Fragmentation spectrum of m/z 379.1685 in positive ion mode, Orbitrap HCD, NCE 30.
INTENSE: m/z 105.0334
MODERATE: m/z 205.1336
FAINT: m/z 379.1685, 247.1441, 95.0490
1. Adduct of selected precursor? [M+H]+
2. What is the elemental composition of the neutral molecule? C19H26N2O4S
3. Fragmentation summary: 205.1336 C12H17N2O+; 105.0334 C7H5O+
4. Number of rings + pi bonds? 8
5. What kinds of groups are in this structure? amide, sulfone, benzene ring
6. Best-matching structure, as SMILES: c1(C(=O)N2CCCN(C(=O)CS(=O)(=O)C3CCCC3)CC2)ccccc1
